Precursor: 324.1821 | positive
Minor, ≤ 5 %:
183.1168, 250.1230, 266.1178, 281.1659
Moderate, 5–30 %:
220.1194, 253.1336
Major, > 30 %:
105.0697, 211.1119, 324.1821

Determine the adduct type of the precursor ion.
[M+H]+
Deduce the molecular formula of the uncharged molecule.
C18H21N5O
Interpreted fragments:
220.1194 C10H14N5O+; 211.1119 C15H15O+; 105.0697 C8H9+
Canonical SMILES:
CCn1nnnc1NCc1cccc(OCc2ccc(C)cc2)c1
Instrument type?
Orbitrap ID-X
Which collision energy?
20% (normalized)
